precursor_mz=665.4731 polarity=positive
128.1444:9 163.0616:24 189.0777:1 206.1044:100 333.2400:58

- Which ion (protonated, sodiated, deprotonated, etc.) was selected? [2M+H]+
- Formula: C17H28N6O
- Note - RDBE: 7
- Groups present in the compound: secondary amine, urea, piperazine, pyrimidine
- In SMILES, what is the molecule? c1(NC(=O)NCC2C(C)(C)C2(C)C)cnc(N2CCNCC2)nc1
- Record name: 1-[2-(piperazin-1-yl)pyrimidin-5-yl]-3-[(2,2,3,3-tetramethylcyclopropyl)methyl]urea
- Instrument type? Bruker timsTOF Pro 2
- Energy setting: 60 eV
- CCS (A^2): 270.0
